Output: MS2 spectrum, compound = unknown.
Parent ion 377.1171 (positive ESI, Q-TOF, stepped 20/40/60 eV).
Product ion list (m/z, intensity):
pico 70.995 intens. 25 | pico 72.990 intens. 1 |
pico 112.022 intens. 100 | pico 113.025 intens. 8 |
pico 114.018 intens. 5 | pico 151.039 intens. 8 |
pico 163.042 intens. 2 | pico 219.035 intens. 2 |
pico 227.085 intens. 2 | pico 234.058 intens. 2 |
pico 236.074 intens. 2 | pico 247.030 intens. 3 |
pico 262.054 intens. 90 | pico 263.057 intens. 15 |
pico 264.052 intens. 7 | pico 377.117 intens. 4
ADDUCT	[M+H]+
NEUTRAL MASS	376.1093
PRECURSOR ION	C18H21N2O5S+
FRAGMENTS	262.054 C13H12NO3S+; 151.039 C8H7O3+; 114.018 C4H4NO3+; 112.022 C5H6NS+
FORMULA	C18H20N2O5S
RDBE	10
GROUPS	carboxylic acid; amide; methoxy; benzene ring; pyrrolidine; thiazole
SMILES	COc1cc(C(=O)N2CCCC2C(=O)O)ccc1OCc1csc(C)n1
